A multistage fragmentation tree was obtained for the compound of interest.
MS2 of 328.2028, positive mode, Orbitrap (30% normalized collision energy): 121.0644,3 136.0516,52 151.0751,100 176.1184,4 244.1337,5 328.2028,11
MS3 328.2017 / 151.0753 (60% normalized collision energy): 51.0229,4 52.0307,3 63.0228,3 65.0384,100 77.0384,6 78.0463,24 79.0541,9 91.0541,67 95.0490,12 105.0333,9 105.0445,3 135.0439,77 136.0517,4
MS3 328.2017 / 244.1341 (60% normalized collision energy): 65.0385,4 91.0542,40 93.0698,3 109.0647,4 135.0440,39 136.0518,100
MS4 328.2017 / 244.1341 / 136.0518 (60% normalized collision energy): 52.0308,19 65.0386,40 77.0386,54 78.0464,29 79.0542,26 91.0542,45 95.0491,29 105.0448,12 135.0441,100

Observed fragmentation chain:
C19H26N3O2+, minus C10H15N3 gives C9H11O2+
{"adduct": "[M+H]+", "formula": "C19H25N3O2", "smiles": "COc1cccc(CN2CCN(Cc3cccnc3)CC2)c1OC"}
